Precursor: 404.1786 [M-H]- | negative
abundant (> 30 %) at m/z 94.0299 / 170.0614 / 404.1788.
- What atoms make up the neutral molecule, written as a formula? C24H24FN3O2
- What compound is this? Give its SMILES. O=C(NC1CCN(Cc2ccccc2F)CC1)c1cccc(Oc2ccncc2)c1
- Instrument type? Bruker timsTOF Pro 2
- Energy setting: stepped 20/40/60 eV
- Collision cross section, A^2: 213.6
